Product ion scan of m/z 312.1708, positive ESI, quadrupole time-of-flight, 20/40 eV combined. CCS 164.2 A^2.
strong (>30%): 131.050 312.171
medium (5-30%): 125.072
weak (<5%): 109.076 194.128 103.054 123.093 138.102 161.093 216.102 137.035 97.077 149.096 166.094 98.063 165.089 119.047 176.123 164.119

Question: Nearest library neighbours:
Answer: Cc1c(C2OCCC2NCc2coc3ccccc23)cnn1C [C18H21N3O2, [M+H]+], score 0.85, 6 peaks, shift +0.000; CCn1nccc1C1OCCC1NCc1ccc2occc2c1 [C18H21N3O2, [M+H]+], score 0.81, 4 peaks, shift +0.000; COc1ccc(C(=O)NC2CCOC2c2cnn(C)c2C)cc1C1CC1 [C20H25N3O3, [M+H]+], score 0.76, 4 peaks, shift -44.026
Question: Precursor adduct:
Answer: [M+H]+
Question: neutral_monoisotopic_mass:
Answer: 311.1634
Question: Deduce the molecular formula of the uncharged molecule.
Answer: C18H21N3O2
Question: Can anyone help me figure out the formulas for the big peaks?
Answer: 131.050 C9H7O+; 125.072 C6H9N2O+; 109.076 C6H9N2+
Question: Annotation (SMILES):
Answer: Cc1c(C2OCCC2NCc2cc3ccccc3o2)cnn1C
Question: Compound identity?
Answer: (2R,3S)-N-[(1-benzofuran-2-yl)methyl]-2-(1,5-dimethyl-1H-pyrazol-4-yl)oxolan-3-amine
